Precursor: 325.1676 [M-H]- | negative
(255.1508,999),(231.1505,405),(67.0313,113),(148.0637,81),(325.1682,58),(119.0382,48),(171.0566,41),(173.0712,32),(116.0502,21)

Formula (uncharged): C18H22N4O2
Fragment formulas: 231.1505 C14H19N2O-; 173.0712 C10H9N2O-; 171.0566 C10H7N2O-; 148.0637 C8H8N2O-; 67.0313 C3H3N2-
Groups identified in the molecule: amide; benzene ring; pyrazole
Inferred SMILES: CN(C(=O)c1ccc(NC(=O)c2cc[nH]n2)cc1)C1CCCCC1
Instrument: Bruker timsTOF Pro 2
Energy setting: 40 eV
Collision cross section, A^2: 190.6
